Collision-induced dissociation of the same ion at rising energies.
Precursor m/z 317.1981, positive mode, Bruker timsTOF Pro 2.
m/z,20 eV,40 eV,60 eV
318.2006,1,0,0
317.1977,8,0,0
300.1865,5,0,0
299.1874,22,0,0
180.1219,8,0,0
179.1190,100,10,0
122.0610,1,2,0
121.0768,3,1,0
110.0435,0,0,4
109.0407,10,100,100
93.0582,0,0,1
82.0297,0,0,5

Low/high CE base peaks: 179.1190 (C10H15N2O+) / 109.0407 (C5H5N2O+).
{"adduct": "[M+H]+", "fragments": "299.1874 C17H23N4O+, 179.1190 C10H15N2O+, 109.0407 C5H5N2O+", "formula": "C17H24N4O2", "smiles": "CCC(CC)n1ncc(C(=O)NC(CO)c2ccccn2)c1C"}
